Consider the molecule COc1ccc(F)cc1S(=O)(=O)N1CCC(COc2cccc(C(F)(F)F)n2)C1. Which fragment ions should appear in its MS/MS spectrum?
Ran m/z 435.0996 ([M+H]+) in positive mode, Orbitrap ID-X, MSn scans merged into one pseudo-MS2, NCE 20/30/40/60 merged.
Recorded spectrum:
75.023 43
97.045 76
113.040 49
123.035 59
189.002 69
207.012 62
218.028 100
272.075 90
